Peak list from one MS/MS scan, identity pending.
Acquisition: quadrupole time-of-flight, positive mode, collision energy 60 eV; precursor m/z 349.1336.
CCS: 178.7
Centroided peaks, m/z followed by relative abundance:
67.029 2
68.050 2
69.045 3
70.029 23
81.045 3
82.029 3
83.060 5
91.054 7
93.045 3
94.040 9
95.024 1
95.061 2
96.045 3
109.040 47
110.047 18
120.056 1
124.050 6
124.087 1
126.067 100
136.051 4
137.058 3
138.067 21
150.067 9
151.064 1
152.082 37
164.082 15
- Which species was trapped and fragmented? [M+H]+
- What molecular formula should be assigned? C16H20N4O3S
- Identify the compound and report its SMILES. COc1ccnc(N2CCN(S(=O)(=O)c3cccc(C)c3)CC2)n1
